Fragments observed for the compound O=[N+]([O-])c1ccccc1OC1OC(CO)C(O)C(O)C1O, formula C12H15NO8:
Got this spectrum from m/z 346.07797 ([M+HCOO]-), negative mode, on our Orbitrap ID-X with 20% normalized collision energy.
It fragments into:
44.99777:245 "CHO2-"
99.00832:92 "C4H3O3-"
101.02399:25 "C4H5O3-"
113.02406:26 "C5H5O3-"
122.02433:39 "C6H4NO2-"
138.01923:1000 "C6H4NO3-"
161.04515:22 "C6H9O5-"
